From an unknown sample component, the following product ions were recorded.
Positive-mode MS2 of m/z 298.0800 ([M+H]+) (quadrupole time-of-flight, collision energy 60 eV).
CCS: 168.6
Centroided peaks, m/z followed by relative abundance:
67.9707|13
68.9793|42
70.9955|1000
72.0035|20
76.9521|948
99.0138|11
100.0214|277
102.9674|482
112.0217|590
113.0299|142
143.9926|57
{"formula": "C11H15N5OS2", "rdbe": "7", "groups": "thioether; thiazole", "smiles": "Cc1nc(CSc2nnnn2C2CCOCC2)cs1"}
